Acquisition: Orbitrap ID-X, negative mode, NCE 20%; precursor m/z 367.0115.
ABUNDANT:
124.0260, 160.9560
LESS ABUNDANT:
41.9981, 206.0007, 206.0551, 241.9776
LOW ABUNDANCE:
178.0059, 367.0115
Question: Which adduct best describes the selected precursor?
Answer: [M-H]-
Question: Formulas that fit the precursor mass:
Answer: C13H10Cl2N6O3 (-1.0 ppm), C10H6FN8O5P (+1.3 ppm), C13H11F3O7S (+2.8 ppm), C10H10ClFN4O8 (+4.5 ppm); 92 CHNOPSFCl formulas within 5 ppm
Question: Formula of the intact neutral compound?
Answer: C13H10Cl2N6O3
Question: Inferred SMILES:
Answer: O=C(NCc1nn[nH]n1)c1cc(COc2c(Cl)cccc2Cl)on1
